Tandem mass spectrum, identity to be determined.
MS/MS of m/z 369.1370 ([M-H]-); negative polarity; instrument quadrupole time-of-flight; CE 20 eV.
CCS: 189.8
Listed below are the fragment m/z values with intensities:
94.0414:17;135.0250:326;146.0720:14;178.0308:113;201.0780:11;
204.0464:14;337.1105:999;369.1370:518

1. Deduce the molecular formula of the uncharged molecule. C19H19FN4O3
2. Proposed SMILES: c12cc(F)ccc1c(C(=O)NCC1CC(OC)CN1c1ccncn1)co2
